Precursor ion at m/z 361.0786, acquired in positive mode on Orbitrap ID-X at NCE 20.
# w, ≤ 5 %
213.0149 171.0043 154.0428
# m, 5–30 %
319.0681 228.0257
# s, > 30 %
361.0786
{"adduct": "[M+H]+", "candidate_formulas": "C16H16N4O2S2 (-0.4 ppm), C21H10F2N2O2 (+0.8 ppm), C16H8N8O3 (-1.7 ppm), C20H15ClF2O2 (-4.3 ppm), C13H9FN8O4 (-4.9 ppm); 72 CHNOPSFCl formulas within 5 ppm", "formula": "C16H16N4O2S2", "fragments": "319.0681 C14H15N4OS2+", "rdbe": "11", "smiles": "COc1ccccc1Nc1nc(-c2sc(NC(C)=O)nc2C)cs1"}
